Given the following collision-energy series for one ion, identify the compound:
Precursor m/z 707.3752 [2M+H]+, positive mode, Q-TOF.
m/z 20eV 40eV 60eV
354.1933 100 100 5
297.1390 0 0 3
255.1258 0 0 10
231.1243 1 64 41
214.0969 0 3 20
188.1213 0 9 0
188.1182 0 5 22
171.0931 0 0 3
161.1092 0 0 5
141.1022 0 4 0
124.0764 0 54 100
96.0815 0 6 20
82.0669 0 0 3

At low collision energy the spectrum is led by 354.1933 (C19H24N5O2+); at high energy, 124.0764 (C7H10NO+) takes over.
{"formula": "C19H23N5O2", "smiles": "Cc1ccc(-n2cc(NC(=O)NC3CC(=O)N(C4CC4)C3)cn2)c(C)c1", "name": "1-(1-cyclopropyl-5-oxopyrrolidin-3-yl)-3-[1-(2,4-dimethylphenyl)-1H-pyrazol-4-yl]urea"}
